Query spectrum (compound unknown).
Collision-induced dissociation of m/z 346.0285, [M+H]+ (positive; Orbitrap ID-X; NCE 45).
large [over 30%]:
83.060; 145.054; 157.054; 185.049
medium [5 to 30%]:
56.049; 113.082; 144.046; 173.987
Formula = C12H13Cl2N5OS
Smiles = CCc1nnc(SCC(=O)Nc2cc(Cl)cc(Cl)c2)n1N
